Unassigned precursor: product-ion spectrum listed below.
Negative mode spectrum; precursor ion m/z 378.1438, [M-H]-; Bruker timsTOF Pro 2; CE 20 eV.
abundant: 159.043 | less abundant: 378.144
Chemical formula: C19H20F3N3O2
What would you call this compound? N-{[2-(morpholin-4-yl)pyridin-3-yl]methyl}-2-[3-(trifluoromethyl)phenyl]acetamide
Candidate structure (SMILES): O=C(Cc1cccc(C(F)(F)F)c1)NCc1cccnc1N1CCOCC1
